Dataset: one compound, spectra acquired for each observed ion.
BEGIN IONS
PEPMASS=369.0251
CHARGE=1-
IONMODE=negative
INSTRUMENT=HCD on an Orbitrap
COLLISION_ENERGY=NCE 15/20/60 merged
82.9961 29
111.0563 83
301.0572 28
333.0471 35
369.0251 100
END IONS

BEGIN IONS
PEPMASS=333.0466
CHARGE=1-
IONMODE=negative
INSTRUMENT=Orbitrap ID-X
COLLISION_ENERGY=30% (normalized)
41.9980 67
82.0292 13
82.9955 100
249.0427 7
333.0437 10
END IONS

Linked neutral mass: 334.0557 from 369.0251 as [M+Cl]-, 334.0539 from 333.0466 as [M-H]-
Q: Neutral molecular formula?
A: C16H15ClN2O2S
Q: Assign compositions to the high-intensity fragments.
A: from the [M+Cl]- precursor, 333.0471 C16H14ClN2O2S-, 111.0563 C5H7N2O-, 82.9961 C4H3S-
Q: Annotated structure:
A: O=C(NCC1CC(=O)N(c2ccc(Cl)cc2)C1)c1cccs1
